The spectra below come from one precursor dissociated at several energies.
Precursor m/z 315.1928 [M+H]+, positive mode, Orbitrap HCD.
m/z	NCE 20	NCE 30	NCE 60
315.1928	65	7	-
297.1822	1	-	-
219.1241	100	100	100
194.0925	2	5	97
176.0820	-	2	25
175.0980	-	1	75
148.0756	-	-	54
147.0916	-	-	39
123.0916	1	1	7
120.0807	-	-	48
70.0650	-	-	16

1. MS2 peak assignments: 219.1241 C11H15N4O+, 176.0820 C9H10N3O+, 175.0980 C9H11N4+, 70.0650 C4H8N+
2. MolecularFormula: C16H22N6O
3. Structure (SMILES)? Cc1cc(C)n(CCNC(=O)c2ccc(N3CCCC3)nn2)n1
